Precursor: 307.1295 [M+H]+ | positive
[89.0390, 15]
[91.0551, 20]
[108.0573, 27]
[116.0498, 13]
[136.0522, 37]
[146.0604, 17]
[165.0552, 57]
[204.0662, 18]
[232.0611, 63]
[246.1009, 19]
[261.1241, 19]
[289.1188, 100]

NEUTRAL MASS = 306.1216
FORMULA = C15H18N2O5
NEUTRAL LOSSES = H2O (water) to 289.1188
SMILES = COc1ccc(OC)c(-c2cc(C(=O)NCC(C)O)no2)c1
NAME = 5-(2,5-dimethoxyphenyl)-N-[(2S)-2-hydroxypropyl]-1,2-oxazole-3-carboxamide
INSTRUMENT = Bruker timsTOF Pro 2
COLLISION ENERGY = 20/40/60 eV combined
CCS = 175.5
